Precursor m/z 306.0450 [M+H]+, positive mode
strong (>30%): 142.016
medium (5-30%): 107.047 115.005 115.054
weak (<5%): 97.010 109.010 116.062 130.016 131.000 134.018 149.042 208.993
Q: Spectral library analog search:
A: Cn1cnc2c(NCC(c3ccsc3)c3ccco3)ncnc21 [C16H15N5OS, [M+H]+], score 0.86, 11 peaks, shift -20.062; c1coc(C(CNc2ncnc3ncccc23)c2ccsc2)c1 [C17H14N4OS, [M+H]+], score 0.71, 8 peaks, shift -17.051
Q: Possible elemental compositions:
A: C9H12ClF4N3S (+0.2 ppm), C7H8F5N5OS (+2.5 ppm), C7H11F3N3O5P (-3.7 ppm), C14H12ClN3OS (-4.1 ppm); 30 CHNOPSFCl formulas within 5 ppm
Q: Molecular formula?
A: C14H12ClN3OS
Q: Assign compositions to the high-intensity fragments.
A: 142.016 C5H5ClN3+; 115.005 C4H4ClN2+; 107.047 C5H5N3+
Q: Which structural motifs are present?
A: furan; thiophene; pyrimidine; aryl chloride
Q: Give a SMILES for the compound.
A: n1cc(Cl)cnc1NCC(c1ccsc1)c1ccco1
Q: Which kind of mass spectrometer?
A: Orbitrap ID-X
Q: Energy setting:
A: NCE 60%
